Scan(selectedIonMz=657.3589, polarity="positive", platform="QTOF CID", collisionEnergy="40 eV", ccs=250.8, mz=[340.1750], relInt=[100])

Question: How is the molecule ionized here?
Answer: [2M+Na]+
Question: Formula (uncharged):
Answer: C16H23N5O2
Question: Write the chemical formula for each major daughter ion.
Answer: 340.1750 C16H23N5NaO2+
